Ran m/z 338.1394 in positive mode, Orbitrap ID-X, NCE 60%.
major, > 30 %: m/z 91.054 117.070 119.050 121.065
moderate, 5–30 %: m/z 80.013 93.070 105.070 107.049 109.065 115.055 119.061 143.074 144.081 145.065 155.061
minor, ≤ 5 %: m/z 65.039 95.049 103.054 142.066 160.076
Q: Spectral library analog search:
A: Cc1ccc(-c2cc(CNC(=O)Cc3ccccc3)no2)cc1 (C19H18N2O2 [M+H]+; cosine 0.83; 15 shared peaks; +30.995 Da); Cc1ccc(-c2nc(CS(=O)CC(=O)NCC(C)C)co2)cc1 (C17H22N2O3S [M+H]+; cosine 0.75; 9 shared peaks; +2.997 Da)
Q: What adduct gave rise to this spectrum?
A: [M+H]+
Q: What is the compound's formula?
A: C20H19NO4
Q: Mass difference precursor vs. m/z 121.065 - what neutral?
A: C12H11NO3
Q: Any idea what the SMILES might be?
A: Cc1ccc(-c2cc(COC(=O)COc3ccccc3C)no2)cc1
